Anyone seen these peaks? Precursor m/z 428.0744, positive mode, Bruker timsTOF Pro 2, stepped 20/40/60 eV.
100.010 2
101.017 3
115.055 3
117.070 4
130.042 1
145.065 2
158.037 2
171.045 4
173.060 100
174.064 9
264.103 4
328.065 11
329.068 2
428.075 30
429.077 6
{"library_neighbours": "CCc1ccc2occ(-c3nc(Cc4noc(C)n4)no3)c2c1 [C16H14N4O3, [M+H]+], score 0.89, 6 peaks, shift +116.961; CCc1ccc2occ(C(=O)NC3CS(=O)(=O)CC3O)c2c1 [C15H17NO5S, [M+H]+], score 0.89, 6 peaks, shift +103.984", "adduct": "[M+H]+", "neutral_mass": "427.0660", "formula": "C20H17N3O4S2", "smiles": "CCc1oc2ccccc2c1C(=O)Nc1ccc(S(=O)(=O)Nc2nccs2)cc1"}
